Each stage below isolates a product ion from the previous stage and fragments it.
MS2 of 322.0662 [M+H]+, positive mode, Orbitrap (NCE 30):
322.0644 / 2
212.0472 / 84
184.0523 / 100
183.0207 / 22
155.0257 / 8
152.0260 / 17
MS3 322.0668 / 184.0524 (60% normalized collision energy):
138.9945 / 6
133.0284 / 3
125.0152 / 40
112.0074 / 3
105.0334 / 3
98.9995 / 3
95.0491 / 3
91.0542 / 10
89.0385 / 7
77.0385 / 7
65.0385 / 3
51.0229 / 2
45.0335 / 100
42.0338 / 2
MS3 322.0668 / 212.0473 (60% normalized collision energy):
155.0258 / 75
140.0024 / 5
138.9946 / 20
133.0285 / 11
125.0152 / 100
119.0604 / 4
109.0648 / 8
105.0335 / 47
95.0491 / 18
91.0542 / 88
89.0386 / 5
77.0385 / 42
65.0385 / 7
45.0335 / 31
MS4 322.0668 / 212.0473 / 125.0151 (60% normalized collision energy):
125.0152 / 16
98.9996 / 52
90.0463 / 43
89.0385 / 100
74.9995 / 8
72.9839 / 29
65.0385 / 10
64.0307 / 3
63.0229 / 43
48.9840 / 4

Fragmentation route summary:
C16H17ClNO2S+, minus C7H6OS gives C9H11ClNO+
C16H17ClNO2S+, minus C6H6S gives C10H11ClNO2+, minus C3H5NO2 gives C7H6Cl+
1. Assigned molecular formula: C16H16ClNO2S
2. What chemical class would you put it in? Organic acids and derivatives > Carboxylic acids and derivatives > Amino acids, peptides, and analogues
3. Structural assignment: COC(=O)C(c1ccccc1Cl)N1CCc2ccsc2C1
